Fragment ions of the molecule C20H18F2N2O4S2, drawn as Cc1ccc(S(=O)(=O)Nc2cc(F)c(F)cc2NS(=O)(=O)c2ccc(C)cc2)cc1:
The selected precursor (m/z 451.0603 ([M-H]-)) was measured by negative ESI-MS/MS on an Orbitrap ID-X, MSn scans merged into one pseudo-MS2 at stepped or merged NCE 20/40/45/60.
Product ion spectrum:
mz 451.0600, h 21.2, assignment C20H17F2N2O4S2- / mz 296.0429, h 2.1 / mz 232.0815, h 7.7 / mz 231.0738, h 17.3 / mz 230.0661, h 4.2 / mz 155.0168, h 100.0, assignment C7H7O2S- / mz 107.0502, h 6.0 / mz 91.0553, h 39.5, assignment C7H7-
mz 63.9623, h 84.6, assignment O2S-
